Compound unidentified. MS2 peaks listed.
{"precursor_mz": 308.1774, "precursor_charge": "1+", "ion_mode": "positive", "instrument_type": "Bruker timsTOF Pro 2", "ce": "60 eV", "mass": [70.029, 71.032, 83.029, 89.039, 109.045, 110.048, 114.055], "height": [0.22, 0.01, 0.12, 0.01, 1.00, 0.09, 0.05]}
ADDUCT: [M+H]+
FORMULA: C16H22FN3O2
SMILES: O=C(N1CCOCC1)N1CCN(Cc2ccccc2F)CC1
